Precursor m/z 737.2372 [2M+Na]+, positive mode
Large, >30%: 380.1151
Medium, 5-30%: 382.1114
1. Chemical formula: C19H20ClN3O2
2. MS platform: Bruker timsTOF Pro 2
3. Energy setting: 60 eV
4. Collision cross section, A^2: 248.0
